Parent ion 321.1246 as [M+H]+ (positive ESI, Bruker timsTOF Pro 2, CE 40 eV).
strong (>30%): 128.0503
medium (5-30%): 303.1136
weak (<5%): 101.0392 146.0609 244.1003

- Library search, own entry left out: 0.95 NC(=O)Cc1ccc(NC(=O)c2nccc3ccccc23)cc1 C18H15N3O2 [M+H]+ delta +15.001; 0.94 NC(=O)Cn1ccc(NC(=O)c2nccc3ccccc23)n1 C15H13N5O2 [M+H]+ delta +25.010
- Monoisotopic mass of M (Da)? 320.1161
- Which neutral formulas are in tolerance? C18H21ClO3 (-1.9 ppm), C13H18F2N2O5 (-3.3 ppm), C19H16N2O3 (+3.8 ppm), C8H22ClFN6O2S (-7.6 ppm); 58 CHNOPSFCl formulas within 10 ppm
- What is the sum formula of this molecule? C19H16N2O3
- Losses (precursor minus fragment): H2O (water) to 303.1136
- Structure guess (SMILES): O=C(O)CCc1ccc(NC(=O)c2nccc3ccccc23)cc1
